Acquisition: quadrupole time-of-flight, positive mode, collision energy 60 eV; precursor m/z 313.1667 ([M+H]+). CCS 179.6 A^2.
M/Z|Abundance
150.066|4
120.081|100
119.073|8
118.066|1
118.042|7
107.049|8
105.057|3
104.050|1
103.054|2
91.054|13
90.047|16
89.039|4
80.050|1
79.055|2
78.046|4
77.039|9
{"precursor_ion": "C17H21N4O2+", "fragments": "120.081 C8H10N+; 91.054 C7H7+; 90.047 C7H6+", "diagnostic_ions": "91.054 = benzyl/tropylium, 77.039 = phenyl", "formula": "C17H20N4O2", "groups": "amide, methoxy, aniline nitrogen, benzene ring, pyrimidine", "smiles": "CNC(=O)c1ccc(CN(c2nccc(OC)n2)C2CC2)cc1"}
